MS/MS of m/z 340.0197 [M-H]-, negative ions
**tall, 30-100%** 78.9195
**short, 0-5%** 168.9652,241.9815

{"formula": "C14H16BrNO4", "diagnostic_ions": "78.9195 = bromide", "smiles": "O=C(O)CN(Cc1cccc(Br)c1)C(=O)C1CCCO1", "instrument": "Bruker timsTOF Pro 2", "collision_energy": "40 eV", "ccs": "174.8"}
